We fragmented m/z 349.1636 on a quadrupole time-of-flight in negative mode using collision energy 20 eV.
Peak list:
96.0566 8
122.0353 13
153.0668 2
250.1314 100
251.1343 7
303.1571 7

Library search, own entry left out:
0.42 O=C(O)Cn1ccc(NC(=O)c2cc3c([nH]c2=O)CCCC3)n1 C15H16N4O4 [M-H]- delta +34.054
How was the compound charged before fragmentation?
[M+HCOO]-
Formula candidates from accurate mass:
C9H23F3N6S (-1.0 ppm), C16H23F3O2 (+1.3 ppm), C14H20N6O2 (+2.0 ppm), C13H24N2O6 (+6.4 ppm); 23 CHNOPSFCl formulas within 10 ppm
Neutral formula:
C14H20N6O2
Formula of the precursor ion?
C15H21N6O4-
Major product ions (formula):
250.1314 C11H16N5O2-, 122.0353 C5H4N3O-, 96.0566 C4H6N3-
Give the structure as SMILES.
Cc1cc(NC(=O)NCC2CC(=O)N(C)C2)nn1CCC#N
